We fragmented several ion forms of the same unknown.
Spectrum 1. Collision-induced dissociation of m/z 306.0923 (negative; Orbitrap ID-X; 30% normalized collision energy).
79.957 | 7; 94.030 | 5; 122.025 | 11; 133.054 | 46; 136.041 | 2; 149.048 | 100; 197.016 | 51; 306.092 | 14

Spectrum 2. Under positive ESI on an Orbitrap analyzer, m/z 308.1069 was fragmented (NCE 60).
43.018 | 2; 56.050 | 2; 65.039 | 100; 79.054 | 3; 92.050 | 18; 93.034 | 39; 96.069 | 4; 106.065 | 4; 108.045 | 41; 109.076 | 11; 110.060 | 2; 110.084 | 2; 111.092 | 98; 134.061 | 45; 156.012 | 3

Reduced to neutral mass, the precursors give 307.0996 from 306.0923 as [M-H]-, 307.0996 from 308.1069 as [M+H]+.
1. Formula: C14H17N3O3S
2. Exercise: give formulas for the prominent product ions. from the [M-H]- precursor, 197.016 C8H7NO3S-; 133.054 C8H7NO-; 79.957 O3S-
3. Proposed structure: O=S(=O)(c1ccc(NC(C)=O)cc1)n1cc(C)nc1CC
